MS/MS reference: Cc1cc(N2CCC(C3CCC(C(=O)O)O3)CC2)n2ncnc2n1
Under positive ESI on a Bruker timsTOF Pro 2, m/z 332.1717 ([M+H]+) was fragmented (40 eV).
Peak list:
85.028,2[C4H5O2+] 87.044,7[C4H7O2+] 93.070,4[C7H9+] 95.086,2[C7H11+] 115.039,2[C5H7O3+] 119.086,3[C9H11+] 150.078,15[C6H8N5+] 162.078,25[C7H8N5+] 176.094,3[C8H10N5+] 218.140,4[C11H16N5+] 246.135,2[C12H16N5O+] 286.167,11[C15H20N5O+] 304.177,63[C15H22N5O2+] 332.172,100[C16H22N5O3+]
